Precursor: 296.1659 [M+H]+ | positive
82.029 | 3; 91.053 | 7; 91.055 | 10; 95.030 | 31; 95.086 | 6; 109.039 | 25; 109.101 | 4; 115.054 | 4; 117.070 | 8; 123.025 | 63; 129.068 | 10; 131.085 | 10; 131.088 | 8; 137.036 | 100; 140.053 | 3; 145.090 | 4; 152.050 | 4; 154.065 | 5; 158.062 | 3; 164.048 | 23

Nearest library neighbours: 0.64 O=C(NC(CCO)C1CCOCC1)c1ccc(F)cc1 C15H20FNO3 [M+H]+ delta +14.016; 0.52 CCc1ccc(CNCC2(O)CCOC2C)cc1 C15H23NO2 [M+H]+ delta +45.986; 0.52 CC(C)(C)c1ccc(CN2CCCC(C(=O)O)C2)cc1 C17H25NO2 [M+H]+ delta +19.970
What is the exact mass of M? 295.1584
Best-fit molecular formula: C16H22FNO3
What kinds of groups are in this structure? amide, alcohol, benzene ring, aryl fluoride
Which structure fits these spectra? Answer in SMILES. CC(C)(CNC(=O)c1cccc(F)c1)C1(O)CCOCC1
Instrument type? Bruker timsTOF Pro 2
Energy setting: 40 eV
Collision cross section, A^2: 167.9
